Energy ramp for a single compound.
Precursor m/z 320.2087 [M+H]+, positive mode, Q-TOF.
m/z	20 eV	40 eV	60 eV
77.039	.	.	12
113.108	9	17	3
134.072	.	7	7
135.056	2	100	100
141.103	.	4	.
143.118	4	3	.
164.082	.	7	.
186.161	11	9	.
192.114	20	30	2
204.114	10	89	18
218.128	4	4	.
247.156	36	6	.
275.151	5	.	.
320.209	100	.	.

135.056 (C7H7N2O+) becomes the base peak at high energy, while 320.209 (C16H26N5O2+) holds that role at low energy.
1. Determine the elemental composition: C16H25N5O2
2. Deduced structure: CCNC(=O)CN1CCCN(C(=O)c2n[nH]c3c2CCC3)CC1
